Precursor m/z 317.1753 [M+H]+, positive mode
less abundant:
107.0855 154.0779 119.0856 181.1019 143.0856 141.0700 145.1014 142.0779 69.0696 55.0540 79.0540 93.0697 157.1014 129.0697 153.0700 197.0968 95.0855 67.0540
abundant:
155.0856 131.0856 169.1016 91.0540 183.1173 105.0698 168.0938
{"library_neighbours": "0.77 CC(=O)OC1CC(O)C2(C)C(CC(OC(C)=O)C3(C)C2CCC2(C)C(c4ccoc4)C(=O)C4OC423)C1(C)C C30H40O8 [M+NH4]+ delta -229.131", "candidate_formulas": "C19H24O4 (+1.8 ppm), C16H25FO5 (-1.8 ppm), C12H21F5N4 (-1.9 ppm), C17H26F2OS (+2.5 ppm), C9H22F2N6O4 (+3.0 ppm); 14 CHNOPSFCl formulas within 5 ppm", "formula": "C19H24O4", "precursor_ion": "C19H25O4+", "rdbe": "8", "smiles": "C=CC1(C)C=C2C(=O)OC(=O)C3=C(CCCC3(C)C)C2(O)CC1", "instrument": "Orbitrap ID-X", "collision_energy": "NCE 60"}
